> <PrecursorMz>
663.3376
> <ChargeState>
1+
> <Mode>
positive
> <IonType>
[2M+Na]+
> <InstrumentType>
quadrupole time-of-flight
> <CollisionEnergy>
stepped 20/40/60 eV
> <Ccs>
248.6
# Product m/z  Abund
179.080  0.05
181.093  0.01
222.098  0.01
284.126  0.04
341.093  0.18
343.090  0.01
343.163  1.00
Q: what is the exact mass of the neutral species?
320.1736
Molecular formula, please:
C17H24N2O4
Interpreted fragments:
343.163 C17H24N2NaO4+; 284.126 C15H19NNaO3+; 179.080 C7H12N2NaO2+
Can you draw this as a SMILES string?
c1cc(CC)ccc1OCC(=O)N1CCCC(O)(CC(N)=O)C1
Compound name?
2-{1-[2-(4-ethylphenoxy)acetyl]-3-hydroxypiperidin-3-yl}acetamide
